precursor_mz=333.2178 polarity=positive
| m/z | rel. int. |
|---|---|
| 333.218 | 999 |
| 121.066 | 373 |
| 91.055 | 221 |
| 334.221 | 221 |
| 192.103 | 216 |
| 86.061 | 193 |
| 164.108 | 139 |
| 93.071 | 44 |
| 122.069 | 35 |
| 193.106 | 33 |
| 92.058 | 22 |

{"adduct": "[M+H]+", "neutral_mass": "332.2100", "formula": "C19H28N2O3", "precursor_ion": "C19H29N2O3+", "fragments": "192.103 C11H14NO2+; 164.108 C10H14NO+; 121.066 C8H9O+; 93.071 C7H9+; 91.055 C7H7+; 86.061 C4H8NO+", "diagnostic_ions": "91.055 = benzyl/tropylium", "rdbe": "7", "smiles": "CC1CN(Cc2ccccc2OCC(=O)N(C)C)CC2(CCC2)O1", "name": "N,N-dimethyl-2-[2-({6-methyl-5-oxa-8-azaspiro[3.5]nonan-8-yl}methyl)phenoxy]acetamide", "instrument": "Bruker timsTOF Pro 2", "collision_energy": "20/40/60 eV combined", "ccs": "177.4"}
